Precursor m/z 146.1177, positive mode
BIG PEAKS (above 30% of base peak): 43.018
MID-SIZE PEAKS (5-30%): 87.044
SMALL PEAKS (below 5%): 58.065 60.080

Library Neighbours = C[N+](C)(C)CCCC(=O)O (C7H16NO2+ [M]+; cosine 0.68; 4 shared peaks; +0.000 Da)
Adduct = [M]+
Formula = C7H16NO2+
Precursor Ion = C7H16NO2+
Fragments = 87.044 C4H7O2+, 43.018 C2H3O+
Diagnostic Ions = 60.080 = protonated trimethylamine; 58.065 = dimethyliminium
Class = Quaternary ammonium salts
Smiles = CC(=O)OCC[N+](C)(C)C
Name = acetylcholine
Reported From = Homo sapiens
Instrument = Orbitrap ID-X
Collision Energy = NCE 60
